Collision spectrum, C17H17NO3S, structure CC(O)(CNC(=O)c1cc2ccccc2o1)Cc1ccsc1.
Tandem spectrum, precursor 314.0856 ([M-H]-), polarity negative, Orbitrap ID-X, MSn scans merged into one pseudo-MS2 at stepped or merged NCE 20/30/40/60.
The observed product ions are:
STRONG (over 30%)	98.0245, 117.0344, 216.0658, 314.0847
MEDIUM (5 to 30%)	41.9981, 70.0296, 196.0429
WEAK (up to 5%)	41.0031, 97.0115, 296.0733
